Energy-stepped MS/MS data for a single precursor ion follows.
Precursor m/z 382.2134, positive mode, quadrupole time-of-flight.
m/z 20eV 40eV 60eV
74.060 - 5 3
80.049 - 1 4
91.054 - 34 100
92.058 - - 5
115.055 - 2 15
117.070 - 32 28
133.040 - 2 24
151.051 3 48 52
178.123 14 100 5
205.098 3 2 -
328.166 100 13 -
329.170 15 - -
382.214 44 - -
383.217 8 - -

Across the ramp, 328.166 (C18H22N3O3+) is the base peak at the low end and 91.054 (C7H7+) at the high end.
- Which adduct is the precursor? [M+H]+
- Give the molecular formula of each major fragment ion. 328.166 C18H22N3O3+; 178.123 C11H16NO+; 151.051 C7H7N2O2+; 133.040 C7H5N2O+; 117.070 C9H9+; 115.055 C9H7+; 91.054 C7H7+
- Predicted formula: C22H27N3O3
- Which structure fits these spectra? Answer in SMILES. O=C(NCc1ccnc(OCC2CC2)c1)N1CCOC(Cc2ccccc2)C1
